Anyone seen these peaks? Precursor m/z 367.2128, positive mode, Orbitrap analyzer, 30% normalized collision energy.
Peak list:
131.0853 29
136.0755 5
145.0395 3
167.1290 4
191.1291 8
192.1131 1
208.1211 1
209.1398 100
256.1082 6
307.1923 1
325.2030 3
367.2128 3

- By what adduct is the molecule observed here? [M+H]+
- Formula: C21H26N4O2
- Annotated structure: C1CCc2ccccc2C1C(=O)N1CCCC(c2[nH]ncc2NC(C)=O)C1
